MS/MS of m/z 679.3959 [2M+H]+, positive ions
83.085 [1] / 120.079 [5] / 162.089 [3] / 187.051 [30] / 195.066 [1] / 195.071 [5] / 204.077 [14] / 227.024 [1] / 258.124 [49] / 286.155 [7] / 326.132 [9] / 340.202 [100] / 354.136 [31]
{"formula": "C20H25N3O2", "smiles": "Cc1nnc(-c2cccc(C(=O)N(CC3CC3)C3CCCCC3)c2)o1", "instrument": "Bruker timsTOF Pro 2", "collision_energy": "stepped 20/40/60 eV", "ccs": "265.7"}
